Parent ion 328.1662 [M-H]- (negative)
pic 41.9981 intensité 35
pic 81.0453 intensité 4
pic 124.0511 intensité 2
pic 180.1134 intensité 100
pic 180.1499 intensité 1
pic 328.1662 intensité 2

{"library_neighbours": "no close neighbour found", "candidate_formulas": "C13H24ClN7O (+1.2 ppm), C18H23N3O3 (-1.4 ppm), C11H29ClN5O2P (-3.8 ppm), C18H26ClF2N (+3.9 ppm), C13H26F3N3OS (-4.2 ppm); 18 CHNOPSFCl formulas within 5 ppm", "formula": "C18H23N3O3", "precursor_ion": "C18H22N3O3-", "fragments": "180.1134 C9H14N3O-; 81.0453 C4H5N2-; 41.9981 CNO-", "diagnostic_ions": "41.9981 = cyanate", "smiles": "Cc1c(C(=O)NCC(C(=O)O)c2ccccc2)cnn1C(C)(C)C", "instrument": "Orbitrap ID-X", "collision_energy": "NCE 15/20/60 merged"}
